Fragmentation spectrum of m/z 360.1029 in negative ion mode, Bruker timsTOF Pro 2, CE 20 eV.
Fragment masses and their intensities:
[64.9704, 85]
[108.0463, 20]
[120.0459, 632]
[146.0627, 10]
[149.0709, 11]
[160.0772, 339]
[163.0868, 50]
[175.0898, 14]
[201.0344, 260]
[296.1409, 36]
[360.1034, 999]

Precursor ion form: [M-H]-. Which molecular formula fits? C17H19N3O4S. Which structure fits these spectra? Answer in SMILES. c1c(CNS(=O)(=O)C2CN(C(=O)c3ccccc3)C2)ccnc1OC. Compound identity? 1-benzoyl-N-[(2-methoxypyridin-4-yl)methyl]azetidine-3-sulfonamide.
